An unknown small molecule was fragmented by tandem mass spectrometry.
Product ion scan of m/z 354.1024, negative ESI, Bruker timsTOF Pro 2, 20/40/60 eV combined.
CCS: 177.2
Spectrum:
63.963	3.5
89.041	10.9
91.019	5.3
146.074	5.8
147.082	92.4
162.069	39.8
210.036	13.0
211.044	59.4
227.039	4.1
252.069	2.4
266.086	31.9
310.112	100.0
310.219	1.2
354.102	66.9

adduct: [M-H]-
neutral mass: 355.1090
formula: C16H21NO6S
rdbe: 7
smiles: CC1OCCN(S(=O)(=O)c2cccc3c2OC(C)(C)C3)C1C(=O)O
